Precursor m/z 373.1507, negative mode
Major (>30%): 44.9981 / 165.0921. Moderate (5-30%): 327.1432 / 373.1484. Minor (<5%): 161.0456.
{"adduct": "[M+HCOO]-", "formula": "C16H24O7", "precursor_ion": "C17H25O9-", "rdbe": "5", "class": "Terpene glycosides", "smiles": "C1(CO)OC(Oc2cc(CO)ccc2C(C)C)C(O)C(O)C1O", "instrument": "Orbitrap ID-X", "collision_energy": "NCE 15"}
